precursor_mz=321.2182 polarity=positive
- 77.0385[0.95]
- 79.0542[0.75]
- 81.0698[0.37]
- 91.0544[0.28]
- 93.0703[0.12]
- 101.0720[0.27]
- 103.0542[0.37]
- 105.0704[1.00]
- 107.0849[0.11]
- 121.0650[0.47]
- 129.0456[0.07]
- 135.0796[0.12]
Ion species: [M+H]+. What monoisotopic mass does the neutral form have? 320.2100. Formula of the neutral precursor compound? C18H28N2O3. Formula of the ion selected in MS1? C18H29N2O3+. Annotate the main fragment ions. 121.0650 C8H9O+, 105.0704 C8H9+, 103.0542 C8H7+, 101.0720 C4H9N2O+, 91.0544 C7H7+, 81.0698 C6H9+, 79.0542 C6H7+, 77.0385 C6H5+. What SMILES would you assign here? Cc1cccc(C)c1OCC(C)NC(=O)NC1CCC(O)CC1. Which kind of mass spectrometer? Bruker timsTOF Pro 2. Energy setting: 60 eV. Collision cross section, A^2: 185.7.
